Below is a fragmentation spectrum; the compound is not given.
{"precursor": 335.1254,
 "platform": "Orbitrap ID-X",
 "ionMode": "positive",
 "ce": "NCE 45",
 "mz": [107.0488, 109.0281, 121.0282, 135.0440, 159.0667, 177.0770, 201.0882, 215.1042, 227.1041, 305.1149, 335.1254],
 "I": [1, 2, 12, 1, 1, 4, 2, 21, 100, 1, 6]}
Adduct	[M+H]+
Neutral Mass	334.1178
Precursor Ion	C17H15N6O2+
Fragments	227.1041 C11H11N6+, 215.1042 C10H11N6+, 121.0282 C7H5O2+
Formula	C17H14N6O2
Rdbe	14
Groups	benzene ring; pyrazole; pyrimidine
Smiles	Cn1nccc1-c1ccnc2nc(C3COc4ccccc4O3)nn12
Name	2-(2,3-dihydro-1,4-benzodioxin-2-yl)-7-(1-methyl-1H-pyrazol-5-yl)[1,2,4]triazolo[1,5-a]pyrimidine
